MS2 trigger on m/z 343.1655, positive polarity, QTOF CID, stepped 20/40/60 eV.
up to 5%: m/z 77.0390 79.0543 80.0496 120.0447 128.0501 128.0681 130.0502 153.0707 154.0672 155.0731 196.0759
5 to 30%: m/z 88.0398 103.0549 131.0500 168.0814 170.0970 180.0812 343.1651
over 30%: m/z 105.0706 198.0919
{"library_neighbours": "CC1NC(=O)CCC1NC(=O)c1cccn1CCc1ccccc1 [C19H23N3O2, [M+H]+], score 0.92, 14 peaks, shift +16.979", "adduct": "[M+H]+", "candidate_formulas": "C19H22N2O4 (+0.8 ppm), C17H24F2N2OS (+1.4 ppm), C15H29F2O2PS (-3.4 ppm), C17H27O5P (-4.1 ppm), C12H27FN4O2S2 (+6.7 ppm); 58 CHNOPSFCl formulas within 10 ppm", "formula": "C19H22N2O4", "smiles": "C1CN(C(=O)c2cccn2CCc2ccccc2)CC(CC(=O)O)O1"}
